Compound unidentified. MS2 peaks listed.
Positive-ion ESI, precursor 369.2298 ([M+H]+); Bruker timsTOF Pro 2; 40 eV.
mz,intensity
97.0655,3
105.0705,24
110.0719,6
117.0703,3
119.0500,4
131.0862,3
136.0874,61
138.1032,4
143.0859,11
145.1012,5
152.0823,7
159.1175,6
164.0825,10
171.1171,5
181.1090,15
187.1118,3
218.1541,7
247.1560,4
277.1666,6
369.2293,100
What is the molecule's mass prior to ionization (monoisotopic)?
368.2212
Key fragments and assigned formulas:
181.1090 C8H13N4O+; 164.0825 C8H10N3O+; 143.0859 C11H11+; 136.0874 C7H10N3+; 105.0705 C8H9+
Peak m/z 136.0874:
C7H10N3+
Based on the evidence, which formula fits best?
C21H28N4O2
Degree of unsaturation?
10
Q: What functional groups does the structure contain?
amide; benzene ring
Structure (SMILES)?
Cc1ccccc1C1(CNC(=O)C2CCc3nnc(C)n3C2)CCOCC1
Identify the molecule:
3-methyl-N-{[4-(2-methylphenyl)oxan-4-yl]methyl}-5H,6H,7H,8H-[1,2,4]triazolo[4,3-a]pyridine-6-carboxamide
